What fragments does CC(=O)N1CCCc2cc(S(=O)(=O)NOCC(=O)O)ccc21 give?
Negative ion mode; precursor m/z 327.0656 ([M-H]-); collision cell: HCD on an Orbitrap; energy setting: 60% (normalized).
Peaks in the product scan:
41.998 18 [CNO-] | 58.029 23 [C2H4NO-] | 61.970 32 [NOS-] | 63.962 12 [O2S-] | 77.965 32 [NO2S-] | 78.973 36 [HNO2S-] | 79.981 100 [H2NO2S-] | 119.061 33 | 130.066 88 [C9H8N-] | 145.077 8 | 146.048 20 | 146.084 11 | 147.069 6 [C9H9NO-] | 147.092 16 | 189.103 59 | 190.087 7 | 209.039 19 [C9H9N2O2S-] | 210.046 12 [C9H10N2O2S-] | 211.054 6 [C9H11N2O2S-] | 253.065 90 [C11H13N2O3S-]
